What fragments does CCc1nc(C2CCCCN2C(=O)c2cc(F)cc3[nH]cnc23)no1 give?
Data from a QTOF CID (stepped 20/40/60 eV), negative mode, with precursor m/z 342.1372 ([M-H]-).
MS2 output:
|| mass/charge || Relative intensity || annotation ||
|| 97.0409 || 1.00 || C4H5N2O- ||
|| 135.0361 || 0.08 || C7H4FN2- ||
|| 178.0416 || 0.06 ||  ||
|| 244.0893 || 0.08 || C13H11FN3O- ||
|| 269.0852 || 0.04 ||  ||
|| 286.1107 || 0.06 || C14H13FN5O- ||
|| 315.1264 || 0.03 || C16H16FN4O2- ||
|| 342.1370 || 0.34 || C17H17FN5O2- ||
Ion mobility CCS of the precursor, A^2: 182.7
